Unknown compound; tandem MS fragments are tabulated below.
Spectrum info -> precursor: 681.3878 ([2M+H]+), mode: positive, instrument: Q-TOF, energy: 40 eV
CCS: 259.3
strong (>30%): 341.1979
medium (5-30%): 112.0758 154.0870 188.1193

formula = C19H24N4O2
smiles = CC(=O)N1CCC(C(=O)Nc2cc(-c3cc(C)cc(C)c3)n[nH]2)CC1
name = 1-acetyl-N-[3-(3,5-dimethylphenyl)-1H-pyrazol-5-yl]piperidine-4-carboxamide
